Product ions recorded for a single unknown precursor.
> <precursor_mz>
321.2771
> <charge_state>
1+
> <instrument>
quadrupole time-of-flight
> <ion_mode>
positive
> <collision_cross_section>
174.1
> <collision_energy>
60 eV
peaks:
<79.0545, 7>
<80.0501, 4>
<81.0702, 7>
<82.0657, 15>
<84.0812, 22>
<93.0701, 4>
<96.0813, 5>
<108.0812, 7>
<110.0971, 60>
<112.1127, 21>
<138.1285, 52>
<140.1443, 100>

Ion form [M+H]+; neutral M computed as 321.2771 - 1.0073 = 320.2698.
10 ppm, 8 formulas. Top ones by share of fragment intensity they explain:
C14H33FN6O -0.5 ppm, 47%
C19H35F3 +2.3 ppm, 0%
C17H32N6 +3.1 ppm, 100%
C21H36O2 -5.3 ppm, 6%
C14H36N6S -7.5 ppm, 47%
Selected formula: C17H32N6 (error +3.1 ppm, RDBE 5).
What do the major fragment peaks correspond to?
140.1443 C9H18N+, loss of C8H15N5
138.1285 C9H16N+, loss of C8H17N5
112.1127 C7H14N+, loss of C10H19N5
110.0971 C7H12N+, loss of C10H21N5
84.0812 C5H10N+, loss of C12H23N5; tetrahydropyridinium (piperidine type)
82.0657 C5H8N+, loss of C12H25N5
79.0545 C6H7+, loss of C11H26N6
Cleaved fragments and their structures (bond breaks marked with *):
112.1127 *CN1CCCCC1C
110.0971 *CN1CCCCC1C
Verdict: 1-[1-(1-methyl-1H-1,2,3,4-tetrazol-5-yl)ethyl]-4-[2-(2-methylpiperidin-1-yl)ethyl]piperidine, formula C17H32N6, SMILES CC1CCCCN1CCC1CCN(C(C)c2nnnn2C)CC1.
